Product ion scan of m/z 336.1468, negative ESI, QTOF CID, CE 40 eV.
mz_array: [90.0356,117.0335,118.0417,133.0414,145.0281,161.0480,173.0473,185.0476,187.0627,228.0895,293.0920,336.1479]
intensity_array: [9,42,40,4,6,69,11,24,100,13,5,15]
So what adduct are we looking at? [M-H]-. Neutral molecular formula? C18H19N5O2. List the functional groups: amide; methoxy; aniline nitrogen; benzene ring; pyrrolidine. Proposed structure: COc1ccccc1N1CCC(NC(=O)c2ccc3[nH]nnc3c2)C1.
